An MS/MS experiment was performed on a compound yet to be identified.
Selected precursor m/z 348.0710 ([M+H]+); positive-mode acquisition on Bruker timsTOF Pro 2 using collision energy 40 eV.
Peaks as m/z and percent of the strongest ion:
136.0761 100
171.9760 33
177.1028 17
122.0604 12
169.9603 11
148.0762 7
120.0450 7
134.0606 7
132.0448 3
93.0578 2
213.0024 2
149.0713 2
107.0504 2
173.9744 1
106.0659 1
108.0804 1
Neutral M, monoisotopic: 347.0633. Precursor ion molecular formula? C16H19BrN3O+. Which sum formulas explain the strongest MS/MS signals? 177.1028 C10H13N2O+, 171.9760 C6H7BrN+, 169.9603 C6H5BrN+, 136.0761 C8H10NO+, 122.0604 C7H8NO+. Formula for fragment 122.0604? C7H8NO+. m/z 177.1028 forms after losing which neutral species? C6H6BrN. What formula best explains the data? C16H18BrN3O. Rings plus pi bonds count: 9. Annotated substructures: phenol; tertiary amine; aniline nitrogen; benzene ring; pyridine; piperazine; aryl bromide. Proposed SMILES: Oc1ccccc1N1CCN(Cc2cncc(Br)c2)CC1.
